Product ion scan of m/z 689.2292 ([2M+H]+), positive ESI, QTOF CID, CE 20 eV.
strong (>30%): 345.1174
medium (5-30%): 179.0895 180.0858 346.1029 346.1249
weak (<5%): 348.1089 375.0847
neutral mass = 344.1096
formula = C14H15F3N4O3
fragments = 345.1174 C14H16F3N4O3+
